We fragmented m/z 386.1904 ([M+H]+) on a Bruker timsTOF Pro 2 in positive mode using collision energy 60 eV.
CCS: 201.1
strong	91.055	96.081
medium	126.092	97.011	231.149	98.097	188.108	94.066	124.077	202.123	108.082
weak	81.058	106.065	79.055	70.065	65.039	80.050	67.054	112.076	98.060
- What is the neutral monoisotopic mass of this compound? 385.1824
- Any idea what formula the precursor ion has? C21H28N3O2S+
- What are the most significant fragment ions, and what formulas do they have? 231.149 C14H19N2O+; 188.108 C12H14NO+; 126.092 C7H12NO+; 98.097 C6H12N+; 97.011 C5H5S+; 96.081 C6H10N+; 94.066 C6H8N+; 91.055 C7H7+
- What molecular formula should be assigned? C21H27N3O2S
- Sum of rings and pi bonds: 10
- Detected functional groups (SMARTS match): amide; tertiary amine; benzene ring; piperidine; thiophene
- So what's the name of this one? N-benzyl-1-({methyl[(thiophen-3-yl)methyl]carbamoyl}methyl)piperidine-4-carboxamide
- Connectivity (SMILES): CN(Cc1ccsc1)C(=O)CN1CCC(C(=O)NCc2ccccc2)CC1
